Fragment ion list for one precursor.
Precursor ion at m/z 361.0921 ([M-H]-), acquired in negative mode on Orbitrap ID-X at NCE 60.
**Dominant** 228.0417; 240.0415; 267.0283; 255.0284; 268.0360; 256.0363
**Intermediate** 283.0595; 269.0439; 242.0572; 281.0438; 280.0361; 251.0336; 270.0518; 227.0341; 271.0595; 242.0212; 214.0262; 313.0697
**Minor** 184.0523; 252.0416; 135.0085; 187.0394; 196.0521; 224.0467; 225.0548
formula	C18H18O8
smiles	COc1cc(O)c(C(CO)C(O)CO)c2oc3cccc(O)c3c(=O)c12
name	Secosterigmatocystin
